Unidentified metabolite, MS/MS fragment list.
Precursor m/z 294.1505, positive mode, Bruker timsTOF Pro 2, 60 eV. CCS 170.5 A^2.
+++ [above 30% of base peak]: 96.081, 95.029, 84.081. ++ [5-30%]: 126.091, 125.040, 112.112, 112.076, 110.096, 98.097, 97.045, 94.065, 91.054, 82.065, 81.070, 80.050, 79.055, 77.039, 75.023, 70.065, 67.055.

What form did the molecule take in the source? [M+H]+. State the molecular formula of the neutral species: C16H20FNO3. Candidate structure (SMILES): O=C(COc1ccc(F)cc1)N1CCCC2(CCOC2)C1.
